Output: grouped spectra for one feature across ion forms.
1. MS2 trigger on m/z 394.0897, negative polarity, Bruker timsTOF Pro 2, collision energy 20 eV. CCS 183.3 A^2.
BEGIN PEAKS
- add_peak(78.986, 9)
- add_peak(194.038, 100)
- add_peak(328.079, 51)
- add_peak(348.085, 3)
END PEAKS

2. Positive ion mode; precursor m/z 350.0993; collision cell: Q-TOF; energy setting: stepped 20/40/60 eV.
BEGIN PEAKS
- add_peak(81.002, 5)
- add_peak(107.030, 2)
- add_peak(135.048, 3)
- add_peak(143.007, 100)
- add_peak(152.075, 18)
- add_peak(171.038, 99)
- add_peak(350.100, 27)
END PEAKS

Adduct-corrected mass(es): 349.0915 from 394.0897 as [M+HCOO]-; 349.0920 from 350.0993 as [M+H]+.
Candidate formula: C15H21ClFNO3S
Key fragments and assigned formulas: from the [M+H]+ precursor, 171.038 C9H9ClF+, 152.075 C5H14NO2S+, 81.002 CH5O2S+
Connectivity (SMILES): CC(CCS(C)(=O)=O)NC(=O)C(C)(C)c1ccc(Cl)cc1F
